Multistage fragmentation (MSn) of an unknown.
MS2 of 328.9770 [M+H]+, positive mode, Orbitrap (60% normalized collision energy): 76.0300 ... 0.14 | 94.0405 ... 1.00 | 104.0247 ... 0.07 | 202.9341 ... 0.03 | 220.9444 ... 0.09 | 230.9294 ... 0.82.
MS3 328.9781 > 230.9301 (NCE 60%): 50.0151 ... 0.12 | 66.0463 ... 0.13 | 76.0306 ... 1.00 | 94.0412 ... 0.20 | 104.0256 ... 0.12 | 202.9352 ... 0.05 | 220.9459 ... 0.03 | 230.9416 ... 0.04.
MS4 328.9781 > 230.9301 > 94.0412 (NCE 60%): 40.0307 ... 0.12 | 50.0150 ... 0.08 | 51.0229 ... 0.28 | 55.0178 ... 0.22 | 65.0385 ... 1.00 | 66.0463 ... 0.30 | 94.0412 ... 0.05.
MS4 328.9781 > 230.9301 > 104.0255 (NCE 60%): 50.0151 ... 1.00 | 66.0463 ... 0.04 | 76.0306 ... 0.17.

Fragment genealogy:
C11H10IN2O2+ -(C4H6N2O)-> C7H4IO+ -(I)-> C7H4O+
Question: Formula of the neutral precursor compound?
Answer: C11H9IN2O2
Question: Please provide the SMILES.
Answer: Cc1cc(NC(=O)c2ccccc2I)no1
